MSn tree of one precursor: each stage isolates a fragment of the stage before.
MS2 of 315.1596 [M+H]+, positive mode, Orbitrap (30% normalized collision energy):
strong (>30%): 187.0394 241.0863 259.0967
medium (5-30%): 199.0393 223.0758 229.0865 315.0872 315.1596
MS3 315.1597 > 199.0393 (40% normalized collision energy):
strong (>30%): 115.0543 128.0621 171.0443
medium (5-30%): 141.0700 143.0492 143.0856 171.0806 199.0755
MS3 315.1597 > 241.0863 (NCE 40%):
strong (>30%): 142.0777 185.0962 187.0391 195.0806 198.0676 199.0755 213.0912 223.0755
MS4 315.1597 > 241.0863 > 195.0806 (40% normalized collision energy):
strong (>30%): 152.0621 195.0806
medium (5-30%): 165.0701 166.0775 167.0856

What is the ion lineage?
C19H23O4+ -(C7H16O)-> C12H7O3+
C19H23O4+ -(C4H10O)-> C15H13O3+ -(CH2O2)-> C14H11O+
FORMULA: C19H22O4
NAME: 2-(2-hydroxypropan-2-yl)-9-(3-methylbut-2-enyl)-2,3-dihydrofuro[3,2-g]chromen-7-one
SMILES: CC(C)=CCc1c2c(cc3ccc(=O)oc13)CC(C(C)(C)O)O2
